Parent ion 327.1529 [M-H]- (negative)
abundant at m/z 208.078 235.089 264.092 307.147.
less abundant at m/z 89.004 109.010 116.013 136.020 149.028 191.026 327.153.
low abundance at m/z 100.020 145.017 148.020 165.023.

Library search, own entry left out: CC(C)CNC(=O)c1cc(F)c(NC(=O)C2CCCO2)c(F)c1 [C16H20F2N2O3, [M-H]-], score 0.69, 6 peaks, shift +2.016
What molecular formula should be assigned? C16H22F2N2O3
Which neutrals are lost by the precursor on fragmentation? FH (hydrogen fluoride) to 307.147
Putative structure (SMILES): c1c(C(=O)NCC(C)C)cc(F)c(NC(=O)COC(C)C)c1F
Which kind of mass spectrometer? Bruker timsTOF Pro 2
CE: 20/40/60 eV combined
Collision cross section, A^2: 187.5
